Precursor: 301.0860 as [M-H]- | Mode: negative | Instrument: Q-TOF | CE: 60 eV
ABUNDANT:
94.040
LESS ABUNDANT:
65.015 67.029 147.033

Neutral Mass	302.0934
Formula	C15H15ClN4O
Name	4-amino-N-{[1-(4-chlorophenyl)cyclopropyl]methyl}pyrimidine-5-carboxamide
Smiles	Nc1ncncc1C(=O)NCC1(c2ccc(Cl)cc2)CC1
